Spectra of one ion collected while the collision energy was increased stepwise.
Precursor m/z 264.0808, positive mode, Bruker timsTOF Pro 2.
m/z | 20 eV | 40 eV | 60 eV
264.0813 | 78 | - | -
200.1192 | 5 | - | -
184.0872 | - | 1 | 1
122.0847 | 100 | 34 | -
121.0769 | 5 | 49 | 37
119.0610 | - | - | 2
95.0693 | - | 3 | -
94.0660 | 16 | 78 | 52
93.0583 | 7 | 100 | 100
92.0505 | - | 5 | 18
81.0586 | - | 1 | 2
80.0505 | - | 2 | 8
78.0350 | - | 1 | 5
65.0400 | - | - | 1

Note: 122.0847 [C7H10N2+] is the top peak at low CE, replaced by 93.0583 [C6H7N+] once the energy is high.
Q: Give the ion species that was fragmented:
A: [M+H]+
Q: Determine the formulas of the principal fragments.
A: 122.0847 C7H10N2+; 121.0769 C7H9N2+; 94.0660 C6H8N+; 93.0583 C6H7N+; 92.0505 C6H6N+
Q: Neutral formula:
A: C12H13N3O2S
Q: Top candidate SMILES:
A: Cc1cccc(N(C)S(=O)(=O)c2cccnc2)n1
